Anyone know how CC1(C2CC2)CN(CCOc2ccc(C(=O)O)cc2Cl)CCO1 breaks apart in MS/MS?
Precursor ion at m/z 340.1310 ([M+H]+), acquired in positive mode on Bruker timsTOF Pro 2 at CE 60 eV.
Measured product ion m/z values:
(79.055, 66) "C6H7+" / (81.070, 98) "C6H9+" / (82.066, 71) "C5H8N+" / (91.055, 64) "C7H7+" / (96.081, 49) "C6H10N+" / (99.000, 46) "C5H4Cl+" / (108.081, 37) "C7H10N+" / (110.097, 100) "C7H12N+"
CCS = 178.7
